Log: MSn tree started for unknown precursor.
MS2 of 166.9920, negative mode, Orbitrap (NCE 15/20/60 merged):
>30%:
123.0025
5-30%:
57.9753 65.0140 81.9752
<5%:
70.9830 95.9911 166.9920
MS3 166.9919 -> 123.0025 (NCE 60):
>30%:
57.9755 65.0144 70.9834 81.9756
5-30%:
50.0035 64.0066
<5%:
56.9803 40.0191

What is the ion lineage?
C6H3N2O2S- -(CO2)-> C5H3N2S-
ADDUCT: [M-H]-
FORMULA: C6H4N2O2S
SMILES: O=C(O)c1csc2cncn12
